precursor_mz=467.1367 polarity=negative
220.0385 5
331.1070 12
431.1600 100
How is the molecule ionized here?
[M+Cl]-
What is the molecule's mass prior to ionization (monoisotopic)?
432.1672
Which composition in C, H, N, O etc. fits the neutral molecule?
C20H24F4N2O4
Structure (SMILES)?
CC(C)(C)OC(=O)N1CCC(C(=O)NCC(=O)c2ccc(F)c(C(F)(F)F)c2)CC1
MS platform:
Orbitrap ID-X
Which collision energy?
NCE 30%
